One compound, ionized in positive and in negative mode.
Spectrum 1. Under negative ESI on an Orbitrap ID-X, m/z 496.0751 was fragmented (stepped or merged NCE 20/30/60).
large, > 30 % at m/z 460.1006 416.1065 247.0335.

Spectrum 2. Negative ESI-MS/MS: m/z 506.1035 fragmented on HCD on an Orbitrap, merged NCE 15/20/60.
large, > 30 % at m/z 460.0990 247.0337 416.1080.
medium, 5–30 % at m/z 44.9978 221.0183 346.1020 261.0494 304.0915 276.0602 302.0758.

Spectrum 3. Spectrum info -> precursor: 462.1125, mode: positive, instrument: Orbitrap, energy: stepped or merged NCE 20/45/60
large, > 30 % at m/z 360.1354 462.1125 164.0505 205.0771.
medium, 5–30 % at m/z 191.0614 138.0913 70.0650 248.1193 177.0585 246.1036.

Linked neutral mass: 461.1057 from 496.0751 as [M+Cl]-; 461.1053 from 506.1035 as [M+HCOO]-; 461.1052 from 462.1125 as [M+H]+
Formula	C21H20FN3O6S
Fragments	from the [M+Cl]- precursor, 460.1006 C21H19FN3O6S-, 416.1065 C20H19FN3O4S-
Class	Quinoline carboxylic acids
Smiles	Cc1oc(=O)oc1CN1CCN(c2cc3c(cc2F)c(=O)c(C(=O)O)c2n3C(C)S2)CC1
Name	Prulifloxacin
